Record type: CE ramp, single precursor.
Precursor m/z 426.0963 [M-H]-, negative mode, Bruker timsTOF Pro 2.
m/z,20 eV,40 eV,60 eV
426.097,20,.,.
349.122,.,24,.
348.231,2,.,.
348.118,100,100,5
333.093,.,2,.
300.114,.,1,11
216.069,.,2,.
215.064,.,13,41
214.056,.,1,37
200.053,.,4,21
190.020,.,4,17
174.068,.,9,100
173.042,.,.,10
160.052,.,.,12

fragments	348.118 C20H18N3OS-, 215.064 C12H11N2S-
formula	C21H21N3O3S2
smiles	CN(c1ccccc1C(=O)Nc1nc(-c2ccc3c(c2)CCC3)cs1)S(C)(=O)=O
name	N-[4-(2,3-dihydro-1H-inden-5-yl)-1,3-thiazol-2-yl]-2-(N-methylmethanesulfonamido)benzamide
